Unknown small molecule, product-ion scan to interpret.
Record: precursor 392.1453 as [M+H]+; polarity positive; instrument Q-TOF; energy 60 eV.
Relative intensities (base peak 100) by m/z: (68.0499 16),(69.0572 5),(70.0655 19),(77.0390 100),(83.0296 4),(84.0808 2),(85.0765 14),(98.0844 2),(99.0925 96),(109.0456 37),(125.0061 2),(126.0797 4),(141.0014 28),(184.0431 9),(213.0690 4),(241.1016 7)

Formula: C19H22FN3O3S
Smiles: C(=O)(NCc1ccccc1F)N1CCCN(S(=O)(=O)c2ccccc2)CC1
